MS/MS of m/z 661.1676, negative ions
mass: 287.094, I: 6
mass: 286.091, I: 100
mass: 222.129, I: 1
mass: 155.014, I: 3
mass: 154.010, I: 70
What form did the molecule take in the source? [2M-H]-
What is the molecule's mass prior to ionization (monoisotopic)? 331.0878
What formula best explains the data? C17H17NO4S
Structure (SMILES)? Cc1cccc2c1CCN2S(=O)(=O)c1ccc(CC(=O)O)cc1
Instrument: Bruker timsTOF Pro 2
Collision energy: 40 eV
CCS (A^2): 232.1
